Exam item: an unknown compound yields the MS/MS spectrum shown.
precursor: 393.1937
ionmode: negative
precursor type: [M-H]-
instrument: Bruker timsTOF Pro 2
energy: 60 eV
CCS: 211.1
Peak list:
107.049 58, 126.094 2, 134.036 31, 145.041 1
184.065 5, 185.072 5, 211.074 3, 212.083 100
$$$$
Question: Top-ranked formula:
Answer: C22H26N4O3
Question: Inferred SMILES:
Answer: O=C(CCNC(=O)C1CCCCC1)Nc1ccc(NC(=O)c2ccccc2)nc1
